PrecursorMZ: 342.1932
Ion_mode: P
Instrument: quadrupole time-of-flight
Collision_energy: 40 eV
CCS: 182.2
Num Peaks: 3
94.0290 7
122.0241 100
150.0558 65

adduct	[M+H]+
formula	C18H23N5O2
precursor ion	C18H24N5O2+
fragments	150.0558 C8H8NO2+; 122.0241 C6H4NO2+; 94.0290 C5H4NO+
smiles	CCOc1ccc(C(=O)N2CCCN(c3ccc(C)nn3)CC2)cn1
